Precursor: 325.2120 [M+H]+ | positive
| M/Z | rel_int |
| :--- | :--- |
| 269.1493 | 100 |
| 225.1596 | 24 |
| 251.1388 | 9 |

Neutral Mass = 324.2049
Candidate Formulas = C17H28N2O4 (-0.6 ppm), C17H34ClFS (-2.0 ppm), C12H29ClN6O2 (+2.1 ppm), C10H28N8O2S (-2.7 ppm), C18H29FN2S (+3.6 ppm); 11 CHNOPSFCl formulas within 5 ppm
Formula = C17H28N2O4
Smiles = C1C2COCC2CN1C(=O)C1CCCN(C(=O)OC(C)(C)C)C1
Instrument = Orbitrap ID-X
Collision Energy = NCE 15
